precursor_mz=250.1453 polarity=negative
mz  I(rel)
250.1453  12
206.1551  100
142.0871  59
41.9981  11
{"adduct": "[M-H]-", "formula": "C14H21NO3", "diagnostic_ions": "41.9981 = cyanate", "rdbe": "5", "name": "1-(cyclohex-3-ene-1-carbonyl)-3-methylpiperidine-3-carboxylic acid", "smiles": "C1CCC(C)(C(=O)O)CN1C(=O)C1CC=CCC1", "instrument": "Orbitrap ID-X", "collision_energy": "NCE 45"}
